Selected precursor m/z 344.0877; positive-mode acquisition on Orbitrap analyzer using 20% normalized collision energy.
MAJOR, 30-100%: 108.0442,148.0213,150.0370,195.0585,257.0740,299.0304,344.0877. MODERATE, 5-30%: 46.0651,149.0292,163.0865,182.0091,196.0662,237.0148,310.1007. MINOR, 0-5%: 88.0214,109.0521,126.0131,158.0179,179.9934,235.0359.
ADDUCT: [M+H]+
CANDIDATE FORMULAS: C16H13N3O6 (0.0 ppm), C17H17N3OS2 (-2.6 ppm), C8H16F2N7O2PS (+3.6 ppm), C12H20F2NO4PS (-4.2 ppm); 47 CHNOPSFCl formulas within 5 ppm
FORMULA: C17H17N3OS2
FRAGMENTS: 299.0304 C15H11N2OS2+; 257.0740 C14H13N2OS+; 195.0585 C9H11N2OS+; 150.0370 C8H8NS+; 149.0292 C8H7NS+; 148.0213 C8H6NS+; 108.0442 C6H6NO+; 46.0651 C2H8N+
NEUTRAL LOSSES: C2H7N (dimethylamine or ethylamine) to 299.0304
GROUPS: aniline nitrogen; benzene ring; thiazole
SMILES: CCNC(=S)Nc1ccc(OCc2nc3ccccc3s2)cc1
